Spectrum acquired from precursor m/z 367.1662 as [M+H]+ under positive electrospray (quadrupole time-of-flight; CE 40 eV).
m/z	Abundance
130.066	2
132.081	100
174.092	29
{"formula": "C21H22N2O4", "precursor_ion": "C21H23N2O4+", "rdbe": "12", "smiles": "CC(=O)N1CCc2ccccc2C1CC(=O)NCc1cccc(C(=O)O)c1"}
